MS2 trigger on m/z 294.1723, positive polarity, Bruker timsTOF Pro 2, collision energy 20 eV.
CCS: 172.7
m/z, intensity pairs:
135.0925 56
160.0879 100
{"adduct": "[M+H]+", "formula": "C17H19N5", "smiles": "Cc1cccc2ncnc(NC3CCCc4nn(C)cc43)c12", "name": "5-methyl-N-(2-methyl-4,5,6,7-tetrahydro-2H-indazol-4-yl)quinazolin-4-amine"}
